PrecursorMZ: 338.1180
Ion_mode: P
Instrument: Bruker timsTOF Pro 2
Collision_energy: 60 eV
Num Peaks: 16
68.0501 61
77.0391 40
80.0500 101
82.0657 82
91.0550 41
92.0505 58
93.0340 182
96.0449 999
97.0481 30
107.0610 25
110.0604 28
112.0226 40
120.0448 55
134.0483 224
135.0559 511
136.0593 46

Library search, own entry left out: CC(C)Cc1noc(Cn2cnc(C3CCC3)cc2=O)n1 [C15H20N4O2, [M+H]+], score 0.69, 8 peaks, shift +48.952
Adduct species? [M+H]+
Formula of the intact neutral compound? C15H19N3O4S
MS2 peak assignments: 135.0559 C7H7N2O+; 134.0483 C7H6N2O+; 93.0340 C6H5O+; 82.0657 C5H8N+; 68.0501 C4H6N+
List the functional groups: sulfone, secondary amine, benzene ring
Predicted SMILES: CCOc1ccccc1-c1noc(CC2CNCCS2(=O)=O)n1
